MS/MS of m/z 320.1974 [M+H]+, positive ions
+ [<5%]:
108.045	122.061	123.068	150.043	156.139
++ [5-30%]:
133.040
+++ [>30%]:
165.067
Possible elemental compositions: C17H25N3O3 (+1.7 ppm), C14H26FN3O4 (-1.9 ppm), C17H25F4N (-6.9 ppm), C12H23F2N7O (-9.7 ppm); 16 CHNOPSFCl formulas within 10 ppm. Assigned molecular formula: C17H25N3O3. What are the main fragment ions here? 165.067 C8H9N2O2+; 133.040 C7H5N2O+. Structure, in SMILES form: COc1ccc(CNC(=O)N2CC(C)(C)OC3CCCC32)cn1. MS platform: Bruker timsTOF Pro 2. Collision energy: 40 eV. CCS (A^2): 183.5.
